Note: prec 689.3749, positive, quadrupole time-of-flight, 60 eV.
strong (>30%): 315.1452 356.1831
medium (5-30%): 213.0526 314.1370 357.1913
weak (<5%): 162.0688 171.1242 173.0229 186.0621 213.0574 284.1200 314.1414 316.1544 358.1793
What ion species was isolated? [2M+Na]+
Give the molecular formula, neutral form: C19H27NO4
Assigned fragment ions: 356.1831 C19H27NNaO4+; 314.1370 C16H21NNaO4+; 213.0526 C11H10NaO3+
Write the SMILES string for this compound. C=CCOc1ccc(C(=O)N2CCCC(COC)CC2)cc1OC
